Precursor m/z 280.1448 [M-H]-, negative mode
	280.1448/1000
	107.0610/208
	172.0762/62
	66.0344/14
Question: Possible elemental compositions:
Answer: C9H23N5O3S (-0.3 ppm), C7H17F2N9O (-1.2 ppm), C12H19F4N3 (+2.0 ppm), C17H19N3O (-2.6 ppm); 6 CHNOPSFCl formulas within 5 ppm
Question: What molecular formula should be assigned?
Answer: C17H19N3O
Question: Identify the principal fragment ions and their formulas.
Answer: 172.0762 C11H10NO-, 107.0610 C6H7N2-
Question: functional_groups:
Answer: amide, benzene ring, pyrazole
Question: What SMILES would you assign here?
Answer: C1(c2cc(C(=O)NC(c3ccccc3)C3CC3)n[nH]2)CC1
Question: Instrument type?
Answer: Orbitrap ID-X
Question: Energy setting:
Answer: NCE 20
